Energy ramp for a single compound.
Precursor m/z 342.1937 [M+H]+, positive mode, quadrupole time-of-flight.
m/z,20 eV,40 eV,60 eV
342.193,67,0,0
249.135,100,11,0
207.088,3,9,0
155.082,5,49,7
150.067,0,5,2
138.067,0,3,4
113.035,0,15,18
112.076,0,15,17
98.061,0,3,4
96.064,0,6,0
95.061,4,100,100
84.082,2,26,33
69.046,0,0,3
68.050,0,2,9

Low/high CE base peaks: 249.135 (C12H17N4O2+) / 95.061 (C5H7N2+).
fragments	249.135 C12H17N4O2+, 155.082 C7H11N2O2+, 113.035 C4H5N2O2+, 112.076 C6H10NO+, 95.061 C5H7N2+, 84.082 C5H10N+
formula	C18H23N5O2
smiles	C1CCN(c2ccccc2)C(=O)C1N(C)C(=O)NCCc1cn[nH]c1
